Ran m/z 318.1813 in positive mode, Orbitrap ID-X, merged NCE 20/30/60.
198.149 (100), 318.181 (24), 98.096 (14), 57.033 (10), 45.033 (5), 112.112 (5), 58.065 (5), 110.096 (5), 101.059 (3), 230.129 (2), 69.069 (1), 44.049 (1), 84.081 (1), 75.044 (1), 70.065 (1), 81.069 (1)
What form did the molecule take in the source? [M+H]+
Formulas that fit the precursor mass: C8H25FN7O3P (-0.1 ppm), C17H23N3O3 (+0.3 ppm), C9H25ClFN7O2 (-0.6 ppm), C14H27ClF3NO (+2.2 ppm), C11H24N7O2P (+3.5 ppm); 13 CHNOPSFCl formulas within 5 ppm
Elemental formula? C17H23N3O3
Deduced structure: C1CC(COc2cc(C#N)ccn2)CCN1CC1COCCO1
Name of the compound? 2-({1-[(1,4-dioxan-2-yl)methyl]piperidin-4-yl}methoxy)pyridine-4-carbonitrile
